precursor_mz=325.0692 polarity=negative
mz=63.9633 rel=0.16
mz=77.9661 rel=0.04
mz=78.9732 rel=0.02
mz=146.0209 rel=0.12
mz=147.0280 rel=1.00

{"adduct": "[M-H]-", "neutral_mass": "326.0759", "formula": "C14H18N2O3S2", "precursor_ion": "C14H17N2O3S2-", "rdbe": "7", "smiles": "Cc1sc2ccccc2c1S(=O)(=O)NC(C(N)=O)C(C)C", "name": "3-methyl-2-(2-methyl-1-benzothiophene-3-sulfonamido)butanamide", "instrument": "Bruker timsTOF Pro 2", "collision_energy": "60 eV", "ccs": "168.8"}
